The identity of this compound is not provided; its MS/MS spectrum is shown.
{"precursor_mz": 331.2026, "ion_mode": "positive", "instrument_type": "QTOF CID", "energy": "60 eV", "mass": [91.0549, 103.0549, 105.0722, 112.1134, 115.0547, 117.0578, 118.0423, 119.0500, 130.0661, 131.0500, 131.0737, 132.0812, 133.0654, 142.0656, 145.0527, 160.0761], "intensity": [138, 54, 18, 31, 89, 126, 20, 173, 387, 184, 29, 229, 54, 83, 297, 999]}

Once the [M+H]+ adduct is accounted for, M = 331.2026 - 1.0073 = 330.1953 Da.
Exam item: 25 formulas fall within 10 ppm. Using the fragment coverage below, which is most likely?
C19H26N2O3 +3.0 ppm, 99%
C17H23FN6 -4.5 ppm, 85%
C13H27N6O2P +6.1 ppm, 40%
A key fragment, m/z 131.0500, matches C9H7O+ derived from C19H26N2O3 and has no counterpart in C17H23FN6.
Record: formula C19H26N2O3; mass accuracy +3.0 ppm; RDBE 8; chosen by fragment support.
Fragment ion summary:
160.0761 C10H10NO+, loss of C9H17NO2
145.0527 C9H7NO+, loss of C10H20NO2
132.0812 C9H10N+, loss of C10H17NO3
131.0500 C9H7O+, loss of C10H20N2O2
130.0661 C9H8N+, loss of C10H19NO3
119.0500 C8H7O+, loss of C11H20N2O2
117.0578 C8H7N+, loss of C11H20NO3
115.0547 C9H7+, loss of C10H20N2O3
91.0549 C7H7+, loss of C12H20N2O3; benzyl/tropylium
Putative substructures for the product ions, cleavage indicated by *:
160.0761 *CN1CCc2ccccc2C1=O
145.0527 *N1CCc2ccccc2C1=O
131.0500 *CCc1ccccc1C(*)=O
119.0500 *Cc1ccccc1C(*)=O
The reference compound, COCC1CCCCN(C(=O)CN2CCc3ccccc3C2=O)C1, has the formula C19H26N2O3.
